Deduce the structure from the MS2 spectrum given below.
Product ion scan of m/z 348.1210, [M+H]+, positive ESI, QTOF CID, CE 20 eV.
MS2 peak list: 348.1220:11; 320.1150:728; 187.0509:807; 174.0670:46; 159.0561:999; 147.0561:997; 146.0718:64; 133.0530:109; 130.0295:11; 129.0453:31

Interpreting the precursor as [M+H]+ gives M = 348.1210 - 1.0073, i.e. 347.1137 Da.
Mass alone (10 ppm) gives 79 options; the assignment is C17H13N7O2, error +1.9 ppm, RDBE 15.
Breaking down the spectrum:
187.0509 C10H7N2O2+, loss of C7H7N5
174.0670 C9H8N3O+, loss of C8H6N4O
159.0561 C9H7N2O+, loss of C8H7N5O
147.0561 C8H7N2O+, loss of C9H7N5O
129.0453 C8H5N2+, loss of C9H9N5O2
Bond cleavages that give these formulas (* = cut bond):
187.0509 *C(=O)Cn1cnc2ccccc2c1=O
159.0561 *Cn1cnc2ccccc2c1=O
147.0561 *n1cnc2ccccc2c1=O
Verdict: O=C(Cn1cnc2ccccc2c1=O)Nc1ccc(-n2cnnn2)cc1 (formula C17H13N7O2).
